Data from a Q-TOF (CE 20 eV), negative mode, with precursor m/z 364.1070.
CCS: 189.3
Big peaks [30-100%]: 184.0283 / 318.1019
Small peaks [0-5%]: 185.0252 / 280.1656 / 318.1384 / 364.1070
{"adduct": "[M+HCOO]-", "candidate_formulas": "C16H18ClN3O2 (+0.1 ppm), C10H18F4N3O2P (+4.8 ppm), C8H16F3N5O5 (-4.9 ppm), C13H18FNO7 (+6.5 ppm), C12H14ClN9 (+8.5 ppm); 55 CHNOPSFCl formulas within 10 ppm", "formula": "C16H18ClN3O2", "precursor_ion": "C17H19ClN3O4-", "smiles": "C(=O)(NCc1ccc(Cl)cn1)NC(CO)Cc1ccccc1"}
